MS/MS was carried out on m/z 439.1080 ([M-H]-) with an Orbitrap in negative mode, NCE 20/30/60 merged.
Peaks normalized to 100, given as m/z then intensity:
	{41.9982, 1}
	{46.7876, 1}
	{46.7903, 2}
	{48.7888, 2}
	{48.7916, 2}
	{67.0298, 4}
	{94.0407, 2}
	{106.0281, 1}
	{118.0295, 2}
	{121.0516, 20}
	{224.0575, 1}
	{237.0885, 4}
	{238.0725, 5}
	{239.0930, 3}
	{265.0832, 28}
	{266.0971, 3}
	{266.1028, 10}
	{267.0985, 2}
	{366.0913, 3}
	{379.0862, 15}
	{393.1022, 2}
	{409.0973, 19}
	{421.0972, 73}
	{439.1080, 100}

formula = C21H18ClFN6O2
smiles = Cn1nccc1Nc1nccc(-c2ccn(C(CO)c3ccc(Cl)c(F)c3)c(=O)c2)n1
name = Ravoxertinib
